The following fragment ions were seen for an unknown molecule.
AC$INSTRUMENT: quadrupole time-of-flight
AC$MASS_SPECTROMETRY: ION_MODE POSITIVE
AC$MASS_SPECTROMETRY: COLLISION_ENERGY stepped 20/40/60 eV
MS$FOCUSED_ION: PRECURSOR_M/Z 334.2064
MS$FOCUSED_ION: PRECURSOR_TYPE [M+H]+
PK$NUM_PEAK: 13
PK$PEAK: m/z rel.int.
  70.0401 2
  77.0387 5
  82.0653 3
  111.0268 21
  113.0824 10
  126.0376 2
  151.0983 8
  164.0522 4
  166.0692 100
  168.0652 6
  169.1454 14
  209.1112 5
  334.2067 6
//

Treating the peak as [M+H]+ leaves a neutral of 334.2064 - 1.0073 = 333.1991 Da.
A 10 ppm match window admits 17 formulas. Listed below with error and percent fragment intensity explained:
C17H27N5S +1.2 ppm, 95%
C14H28FN5OS -2.2 ppm, 95%
C14H31N5S2 -8.9 ppm, 29%
Candidate C17H27N5S preferred (+1.2 ppm, RDBE 7); candidates such as C14H28FN5OS achieve the same coverage only with more heteroatom kinds.
Candidate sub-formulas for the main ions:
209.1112 C11H17N2S+, loss of C6H11N3
169.1454 C8H17N4+, loss of C9H11NS
166.0692 C9H12NS+, loss of C8H16N4
164.0522 C9H10NS+, loss of C8H18N4
151.0983 C7H11N4+, loss of C10H17NS
113.0824 C4H9N4+, loss of C13H19NS
111.0268 C6H7S+, loss of C11H21N5
The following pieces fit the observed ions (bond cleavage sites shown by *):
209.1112 *CN(C)C1CCCc2nc(CC)sc21
169.1454 *N(C)Cc1ncnn1C(C)(C)C
166.0692 *C1CCCc2nc(CC)sc21
164.0522 *C1CCCc2nc(CC)sc21
With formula C17H27N5S, the structure that explains the spectrum is CCc1nc2c(s1)C(N(C)Cc1ncnn1C(C)(C)C)CCC2.
